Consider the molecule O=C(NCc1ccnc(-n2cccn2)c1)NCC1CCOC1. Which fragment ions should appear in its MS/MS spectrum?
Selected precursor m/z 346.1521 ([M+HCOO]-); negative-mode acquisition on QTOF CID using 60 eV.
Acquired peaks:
intense [above 30% of base peak]: 144.056 [C8H6N3-], 67.030 [C3H3N2-] | moderate [5-30%]: 117.045 [C7H5N2-] | faint [below 5%]: 146.072 [C8H8N3-]
